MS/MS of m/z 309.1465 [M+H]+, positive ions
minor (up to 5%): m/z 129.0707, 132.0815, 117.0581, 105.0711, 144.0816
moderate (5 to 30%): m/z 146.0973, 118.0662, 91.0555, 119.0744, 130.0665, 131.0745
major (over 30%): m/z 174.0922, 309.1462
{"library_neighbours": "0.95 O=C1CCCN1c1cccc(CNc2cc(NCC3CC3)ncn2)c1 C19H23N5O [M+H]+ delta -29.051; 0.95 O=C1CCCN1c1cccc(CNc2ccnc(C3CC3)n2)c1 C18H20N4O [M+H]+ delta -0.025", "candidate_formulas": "C16H16N6O (+2.2 ppm), C21H18F2 (+5.1 ppm), C14H26FO2PS (+5.5 ppm); 37 CHNOPSFCl formulas within 10 ppm", "formula": "C16H16N6O", "precursor_ion": "C16H17N6O+", "fragments": "174.0922 C11H12NO+; 146.0973 C10H12N+; 118.0662 C8H8N+", "smiles": "O=C1CCCN1c1cccc(CNc2ncnc3[nH]ncc23)c1", "name": "1-{3-[({1H-pyrazolo[3,4-d]pyrimidin-4-yl}amino)methyl]phenyl}pyrrolidin-2-one", "instrument": "Bruker timsTOF Pro 2", "collision_energy": "20/40/60 eV combined", "ccs": "170.2"}
